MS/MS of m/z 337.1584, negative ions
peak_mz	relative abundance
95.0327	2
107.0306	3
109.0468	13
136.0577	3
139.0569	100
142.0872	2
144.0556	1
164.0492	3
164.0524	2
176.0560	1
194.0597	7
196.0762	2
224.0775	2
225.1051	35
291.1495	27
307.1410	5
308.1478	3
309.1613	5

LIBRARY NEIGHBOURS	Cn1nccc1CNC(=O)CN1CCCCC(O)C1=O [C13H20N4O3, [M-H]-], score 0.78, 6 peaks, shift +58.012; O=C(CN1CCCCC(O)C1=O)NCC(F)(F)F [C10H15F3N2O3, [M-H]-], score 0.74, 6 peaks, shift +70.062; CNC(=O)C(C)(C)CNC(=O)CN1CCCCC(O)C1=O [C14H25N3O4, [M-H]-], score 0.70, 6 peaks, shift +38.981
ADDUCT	[M-H]-
FORMULA	C17H23FN2O4
RDBE	7
GROUPS	amide; lactam; alcohol; methoxy; benzene ring; aryl fluoride
SMILES	COCc1cc(CNC(=O)CN2CCCCC(O)C2=O)ccc1F
NAME	N-{[4-fluoro-3-(methoxymethyl)phenyl]methyl}-2-(3-hydroxy-2-oxoazepan-1-yl)acetamide
INSTRUMENT	Bruker timsTOF Pro 2
COLLISION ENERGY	40 eV
CCS	182.9
